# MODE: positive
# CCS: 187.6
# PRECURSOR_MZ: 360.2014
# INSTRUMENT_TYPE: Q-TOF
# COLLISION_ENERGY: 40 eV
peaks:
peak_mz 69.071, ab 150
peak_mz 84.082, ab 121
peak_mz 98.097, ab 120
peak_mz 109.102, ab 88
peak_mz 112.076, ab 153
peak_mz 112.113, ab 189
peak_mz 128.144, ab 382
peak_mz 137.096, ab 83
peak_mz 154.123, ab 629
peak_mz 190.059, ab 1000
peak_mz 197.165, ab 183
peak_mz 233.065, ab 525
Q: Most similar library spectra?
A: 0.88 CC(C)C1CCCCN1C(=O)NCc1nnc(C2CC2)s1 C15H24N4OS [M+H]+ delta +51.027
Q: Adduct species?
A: [M+H]+
Q: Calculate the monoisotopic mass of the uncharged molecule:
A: 359.1933
Q: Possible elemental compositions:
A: C11H30N5O6P (+2.1 ppm), C16H24F3N5O (+2.3 ppm), C15H29ClF3N3O (-2.8 ppm), C10H26FN7O6 (+3.5 ppm), C11H27F2N7O2S (+7.3 ppm); 41 CHNOPSFCl formulas within 10 ppm
Q: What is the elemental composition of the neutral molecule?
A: C16H24F3N5O
Q: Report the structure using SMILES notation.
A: CC1(C)CCCN(C(=O)NCCNc2nccc(C(F)(F)F)n2)CC1
Q: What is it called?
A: 4,4-dimethyl-N-(2-{[4-(trifluoromethyl)pyrimidin-2-yl]amino}ethyl)azepane-1-carboxamide
